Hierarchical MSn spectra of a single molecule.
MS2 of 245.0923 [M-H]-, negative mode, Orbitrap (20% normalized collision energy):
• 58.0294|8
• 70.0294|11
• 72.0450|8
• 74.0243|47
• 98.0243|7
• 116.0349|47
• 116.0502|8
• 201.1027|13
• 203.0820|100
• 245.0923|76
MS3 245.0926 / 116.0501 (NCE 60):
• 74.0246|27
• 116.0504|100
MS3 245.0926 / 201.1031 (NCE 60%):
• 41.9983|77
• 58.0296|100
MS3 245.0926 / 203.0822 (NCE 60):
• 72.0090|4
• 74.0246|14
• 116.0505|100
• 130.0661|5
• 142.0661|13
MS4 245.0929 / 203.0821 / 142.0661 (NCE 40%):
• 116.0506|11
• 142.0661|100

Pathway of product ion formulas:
C13H13N2O3-, minus C5H7NO3 gives C8H6N-
C13H13N2O3-, minus CO2 gives C12H13N2O-
C13H13N2O3-, minus C2H2O gives C11H11N2O2-, minus CH3NO2 gives C10H8N-
Formula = C13H14N2O3
Class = Carboxylic acids and derivatives / Amino acids, peptides, and analogues
Smiles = OC(=O)C(Cc1c[nH]c2ccccc12)NC(C)=O
Name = N-Acetyl-L-tryptophan
